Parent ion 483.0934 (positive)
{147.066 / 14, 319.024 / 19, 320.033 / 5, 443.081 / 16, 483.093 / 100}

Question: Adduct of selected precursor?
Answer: [M+H]+
Question: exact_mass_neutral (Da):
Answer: 482.0870
Question: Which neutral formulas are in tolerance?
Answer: C23H14ClF3N6O (-1.8 ppm), C15H16Cl2F4N10 (-2.4 ppm), C18H16F6N4O3S (+2.9 ppm), C13H23Cl2F6N4O2P (+4.4 ppm); 247 CHNOPSFCl formulas within 5 ppm
Question: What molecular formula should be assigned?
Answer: C23H14ClF3N6O
Question: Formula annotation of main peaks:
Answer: 443.081 C23H13ClFN6O+; 319.024 C16H7ClF3N2+; 147.066 C7H7N4+
Question: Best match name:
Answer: Seletalisib
Question: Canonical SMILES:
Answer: [O-][n+]1cccc(-c2nc3c(Cl)cccc3cc2C(Nc2ncnc3cccnc23)C(F)(F)F)c1
Question: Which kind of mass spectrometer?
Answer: Orbitrap ID-X
Question: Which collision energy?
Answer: NCE 20%
